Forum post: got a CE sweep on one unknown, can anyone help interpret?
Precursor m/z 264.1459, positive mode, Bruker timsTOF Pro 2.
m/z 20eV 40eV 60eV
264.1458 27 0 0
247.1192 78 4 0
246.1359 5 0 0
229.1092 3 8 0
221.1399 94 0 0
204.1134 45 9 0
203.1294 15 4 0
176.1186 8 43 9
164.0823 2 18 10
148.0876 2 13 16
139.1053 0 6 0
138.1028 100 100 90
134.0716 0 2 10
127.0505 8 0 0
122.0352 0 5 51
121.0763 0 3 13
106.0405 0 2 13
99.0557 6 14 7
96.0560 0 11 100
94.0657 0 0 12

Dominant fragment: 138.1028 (C7H12N3+) at low energy, 96.0560 (C4H6N3+) at high energy.
1. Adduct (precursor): [M+H]+
2. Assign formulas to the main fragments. 247.1192 C12H15N4O2+; 221.1399 C11H17N4O+; 204.1134 C11H14N3O+; 203.1294 C11H15N4+; 176.1186 C10H14N3+; 164.0823 C8H10N3O+; 148.0876 C8H10N3+; 138.1028 C7H12N3+
3. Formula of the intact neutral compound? C12H17N5O2
4. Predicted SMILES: NC(=O)NC1(C(=O)Nc2cc3n(n2)CCCC3)CC1
